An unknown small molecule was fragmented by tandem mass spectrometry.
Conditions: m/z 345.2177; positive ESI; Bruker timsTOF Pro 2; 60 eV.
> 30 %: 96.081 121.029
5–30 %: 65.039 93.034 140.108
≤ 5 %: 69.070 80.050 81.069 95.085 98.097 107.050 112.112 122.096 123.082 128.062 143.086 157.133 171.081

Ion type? [M+H]+. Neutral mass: 344.2100. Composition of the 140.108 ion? C8H14NO+. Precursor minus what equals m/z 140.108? C12H15NO2. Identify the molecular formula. C20H28N2O3. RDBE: 8. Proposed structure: NC(=O)CCC1CCCN(C(=O)c2ccccc2OC2CCCC2)C1.
